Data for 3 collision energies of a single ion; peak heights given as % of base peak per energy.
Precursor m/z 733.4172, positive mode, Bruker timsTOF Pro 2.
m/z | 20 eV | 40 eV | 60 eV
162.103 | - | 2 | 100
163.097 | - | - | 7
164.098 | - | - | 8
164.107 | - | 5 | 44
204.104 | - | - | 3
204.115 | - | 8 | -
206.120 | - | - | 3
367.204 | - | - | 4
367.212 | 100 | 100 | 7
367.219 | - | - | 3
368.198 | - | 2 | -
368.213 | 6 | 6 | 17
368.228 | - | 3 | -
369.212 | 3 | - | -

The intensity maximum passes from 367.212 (C21H27N4O2+) at low energy to 162.103 (C9H12N3+) at high energy.
{"adduct": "[2M+H]+", "fragments": "367.212 C21H27N4O2+; 164.107 C10H14NO+; 162.103 C9H12N3+", "formula": "C21H26N4O2", "smiles": "c1cc2c(cc1OC)CCCN2C(=O)CCc1c(C)nn(CCC#N)c1C"}
